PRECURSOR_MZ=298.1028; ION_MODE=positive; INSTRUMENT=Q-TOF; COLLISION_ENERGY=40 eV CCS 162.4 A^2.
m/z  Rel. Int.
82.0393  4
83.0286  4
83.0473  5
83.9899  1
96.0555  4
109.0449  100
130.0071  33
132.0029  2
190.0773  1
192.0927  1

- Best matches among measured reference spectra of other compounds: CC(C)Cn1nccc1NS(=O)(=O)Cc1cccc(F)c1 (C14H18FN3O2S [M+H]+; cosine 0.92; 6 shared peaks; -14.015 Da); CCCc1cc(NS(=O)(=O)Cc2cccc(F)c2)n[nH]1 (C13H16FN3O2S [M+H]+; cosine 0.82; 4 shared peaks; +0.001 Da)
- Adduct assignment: [M+H]+
- exact_mass_neutral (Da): 297.0947
- So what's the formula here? C13H16FN3O2S
- Assign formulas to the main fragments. 130.0071 C3H4N3OS+; 109.0449 C7H6F+; 82.0393 C3H4N3+
- Structural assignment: CC(C)n1nccc1NS(=O)(=O)Cc1cccc(F)c1
